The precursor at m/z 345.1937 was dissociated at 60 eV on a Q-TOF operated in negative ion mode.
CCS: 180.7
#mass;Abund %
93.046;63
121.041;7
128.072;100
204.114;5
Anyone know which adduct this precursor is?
[M-H]-
What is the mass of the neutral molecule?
346.2005
Precursor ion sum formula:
C18H25N4O3-
Assigned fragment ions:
204.114 C11H14N3O-; 121.041 C6H5N2O-; 93.046 C5H5N2-
Label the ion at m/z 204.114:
C11H14N3O-
Q: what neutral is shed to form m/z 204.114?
C7H11NO2
Which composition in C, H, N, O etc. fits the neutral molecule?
C18H26N4O3
Rings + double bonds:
8
List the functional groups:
amide, alcohol, urea, pyridine, piperidine
Predicted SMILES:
O=C(Nc1cnccc1CO)C1CCCN(C(=O)NC2CCCC2)C1
